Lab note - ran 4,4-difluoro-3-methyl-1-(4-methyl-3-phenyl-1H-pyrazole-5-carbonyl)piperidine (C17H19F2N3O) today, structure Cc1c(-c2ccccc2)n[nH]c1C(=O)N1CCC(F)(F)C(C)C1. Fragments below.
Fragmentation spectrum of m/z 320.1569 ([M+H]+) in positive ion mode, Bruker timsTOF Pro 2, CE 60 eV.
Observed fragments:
data = [(185.0711,49.2,"C11H9N2O+"),(157.0763,3.7,"C10H9N2+"),(155.0609,2.9,"C10H7N2+"),(142.0530,4.9,"C9H6N2+"),(140.0499,18.6,"C10H6N+"),(130.0654,53.9),(129.0692,11.0),(128.0613,29.0),(127.0546,11.0),(117.0574,3.6),(116.0500,7.2),(104.0523,23.3),(103.0547,100.0),(91.0545,7.5),(77.0391,17.5,"C6H5+")]
